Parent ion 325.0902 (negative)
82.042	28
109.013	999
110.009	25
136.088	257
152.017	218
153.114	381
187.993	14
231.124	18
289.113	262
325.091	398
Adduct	[M-H]-
Candidate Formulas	C14H19ClN4OS (+2.0 ppm), C16H20Cl2N2O (+6.8 ppm), C11H19FN2O6S (+8.3 ppm), C13H16FN4O3P (+9.4 ppm); 71 CHNOPSFCl formulas within 10 ppm
Formula	C14H19ClN4OS
Fragments	289.113 C14H17N4OS-, 153.114 C7H13N4-, 109.013 C6H5S-
Neutral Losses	ClH (hydrogen chloride) to 289.113
Groups	amide, thiophene, aryl chloride
Smiles	Cc1nnc(C(NC(=O)CCc2ccc(Cl)s2)C(C)C)[nH]1
Instrument	Bruker timsTOF Pro 2
Collision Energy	stepped 20/40/60 eV
Ccs	180.8
